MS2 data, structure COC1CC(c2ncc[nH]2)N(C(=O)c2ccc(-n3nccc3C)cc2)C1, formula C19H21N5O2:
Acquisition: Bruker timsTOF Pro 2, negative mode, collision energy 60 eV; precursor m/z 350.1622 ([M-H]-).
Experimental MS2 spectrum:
105.0463	999 C6H5N2-
142.0522	164
117.0468	162 C7H5N2-
157.0795	115 C10H9N2-
141.0458	82 C9H5N2-
81.0457	62 C4H5N2-
141.0431	34
142.0418	33 C8H4N3-
132.0569	32 C7H6N3-
142.0665	28 C10H8N-
182.0740	26 C11H8N3-
